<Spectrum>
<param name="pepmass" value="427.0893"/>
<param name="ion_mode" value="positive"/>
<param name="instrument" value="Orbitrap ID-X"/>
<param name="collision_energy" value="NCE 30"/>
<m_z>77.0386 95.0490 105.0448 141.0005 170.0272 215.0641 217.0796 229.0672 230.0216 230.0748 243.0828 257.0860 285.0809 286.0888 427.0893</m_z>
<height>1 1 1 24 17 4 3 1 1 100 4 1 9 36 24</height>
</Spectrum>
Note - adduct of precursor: [M+H]+
Give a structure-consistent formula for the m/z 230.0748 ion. C12H12N3S+
Molecular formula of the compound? C20H18N4O3S2
DBE: 14
Functional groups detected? sulfonamide, benzene ring, thiazole
Best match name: N-({3-[3-(2-ETHYL-1,3-THIAZOL-4-YL)PHENYL]-1,2,4-OXADIAZOL-5-YL}METHYL)BENZENESULFONAMIDE
Top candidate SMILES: c1cc(-c2csc(CC)n2)cc(-c2noc(CNS(=O)(=O)c3ccccc3)n2)c1
